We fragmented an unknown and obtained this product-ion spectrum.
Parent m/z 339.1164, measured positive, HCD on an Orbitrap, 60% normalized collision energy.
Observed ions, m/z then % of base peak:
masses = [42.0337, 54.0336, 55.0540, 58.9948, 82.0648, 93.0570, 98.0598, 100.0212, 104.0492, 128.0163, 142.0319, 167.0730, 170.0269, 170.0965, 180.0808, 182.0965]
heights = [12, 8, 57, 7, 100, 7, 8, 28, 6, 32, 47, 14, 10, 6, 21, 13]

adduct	[M+H]+
formula	C19H18N2O2S
smiles	Cc1nc(SCC(=O)N(c2ccccc2)c2ccccc2)oc1C
